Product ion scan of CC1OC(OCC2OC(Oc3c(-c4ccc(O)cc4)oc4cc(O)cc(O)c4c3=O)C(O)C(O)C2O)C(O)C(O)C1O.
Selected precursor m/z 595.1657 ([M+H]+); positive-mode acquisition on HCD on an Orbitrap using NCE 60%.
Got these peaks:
57.0332;73 "C3H5O+"|69.0332;29 "C4H5O+"|71.0488;246 "C4H7O+"|85.0280;295 "C4H5O2+"|97.0281;46 "C5H5O2+"|121.0279;43 "C7H5O2+"|153.0179;45 "C7H5O4+"|165.0184;29 "C8H5O4+"|287.0554;1000 "C15H11O6+"
